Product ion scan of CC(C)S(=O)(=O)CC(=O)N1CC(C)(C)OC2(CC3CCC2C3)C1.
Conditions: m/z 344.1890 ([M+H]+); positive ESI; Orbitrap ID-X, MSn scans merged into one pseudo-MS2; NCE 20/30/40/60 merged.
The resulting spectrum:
S (30-100%): [79.0541, 107.0854, 178.1591, 220.1003, 326.1785, 344.1888]
M (5-30%): [55.0542, 71.0729, 72.0807, 91.0542, 95.0491, 114.0913, 150.1277, 161.1324, 219.1619, 220.1697]
